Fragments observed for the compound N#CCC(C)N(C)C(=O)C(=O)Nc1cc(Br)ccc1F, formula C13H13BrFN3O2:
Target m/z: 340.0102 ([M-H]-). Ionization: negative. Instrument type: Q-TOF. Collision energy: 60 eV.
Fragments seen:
78.9193 (100) 116.0133 (3) 187.9529 (5) 195.9396 (7)
